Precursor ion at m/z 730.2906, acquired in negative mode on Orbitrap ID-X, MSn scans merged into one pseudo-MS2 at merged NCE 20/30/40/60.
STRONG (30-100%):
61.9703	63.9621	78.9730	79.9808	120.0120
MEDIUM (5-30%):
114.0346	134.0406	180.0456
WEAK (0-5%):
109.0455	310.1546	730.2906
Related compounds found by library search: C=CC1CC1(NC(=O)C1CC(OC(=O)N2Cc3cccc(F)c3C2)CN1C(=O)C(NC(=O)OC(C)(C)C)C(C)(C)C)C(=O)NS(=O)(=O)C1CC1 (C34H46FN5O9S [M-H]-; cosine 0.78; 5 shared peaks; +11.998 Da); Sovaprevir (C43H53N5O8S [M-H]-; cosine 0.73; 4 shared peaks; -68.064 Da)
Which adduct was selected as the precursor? [M-H]-
What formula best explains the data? C35H46FN5O9S
Please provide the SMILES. CC(C)(C)OC(=O)NC1CCCCCC=CC2CC2(C(=O)NS(=O)(=O)C2CC2)NC(=O)C2CC(OC(=O)N3Cc4cccc(F)c4C3)CN2C1=O
Substance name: Danoprevir
